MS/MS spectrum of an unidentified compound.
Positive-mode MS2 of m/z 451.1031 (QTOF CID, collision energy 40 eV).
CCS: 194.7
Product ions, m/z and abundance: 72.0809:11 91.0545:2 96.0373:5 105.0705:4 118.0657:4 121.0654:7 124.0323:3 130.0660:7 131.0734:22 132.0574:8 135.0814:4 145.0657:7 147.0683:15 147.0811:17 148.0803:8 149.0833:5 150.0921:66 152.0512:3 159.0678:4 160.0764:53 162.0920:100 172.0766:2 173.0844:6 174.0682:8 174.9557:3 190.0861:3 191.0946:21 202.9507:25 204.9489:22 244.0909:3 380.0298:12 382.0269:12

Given [M+H]+, one obtains M = 451.1031 - 1.0073 = 450.0958 Da.
Elemental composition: C21H24BrFN2O3, +0.9 ppm, RDBE 10.
Annotated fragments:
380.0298 C17H16BrFNO3+, loss of pyrrolidine (C4H9N)
202.9507 C7H5BrFO+, loss of C14H20N2O2
191.0946 C11H13NO2+, loss of C10H12BrFNO
147.0683 C9H9NO+, loss of C12H16BrFNO2
131.0734 C9H9N+, loss of C12H16BrFNO3
Confirmed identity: 2-(2-bromo-4-fluorophenoxy)-N-[2-(2-methoxyphenyl)-2-(pyrrolidin-1-yl)ethyl]acetamide, C21H24BrFN2O3, C(Oc1ccc(F)cc1Br)C(=O)NCC(c1ccccc1OC)N1CCCC1
